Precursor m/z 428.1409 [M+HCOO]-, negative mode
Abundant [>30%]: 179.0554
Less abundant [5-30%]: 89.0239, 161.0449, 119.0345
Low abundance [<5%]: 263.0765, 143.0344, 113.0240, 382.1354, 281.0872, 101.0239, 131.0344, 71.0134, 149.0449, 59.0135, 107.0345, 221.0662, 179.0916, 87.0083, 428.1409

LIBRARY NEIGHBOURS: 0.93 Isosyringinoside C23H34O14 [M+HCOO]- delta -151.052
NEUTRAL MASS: 383.1428
CANDIDATE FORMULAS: C14H25NO11 (-0.2 ppm), C10H21F4N5O6 (-0.3 ppm), C13H27Cl2N7S (+0.3 ppm), C14H24F3N5S2 (+0.5 ppm); 48 CHNOPSFCl formulas within 5 ppm
FORMULA: C14H25NO11
FRAGMENTS: 263.0765 C10H15O8-, 179.0554 C6H11O6-, 161.0449 C6H9O5-, 119.0345 C4H7O4-, 89.0239 C3H5O3-
DIAGNOSTIC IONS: 113.0240 = hexuronic-acid or hexose ring fragment
CLASS: Organic oxygen compounds / Organooxygen compounds
NAME: N-acetyllactosamine
SMILES: OC1C(NC(C)=O)C(O)OC(CO)C1OC1OC(CO)C(O)C(O)C1O
INSTRUMENT: Orbitrap ID-X
COLLISION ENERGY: NCE 15
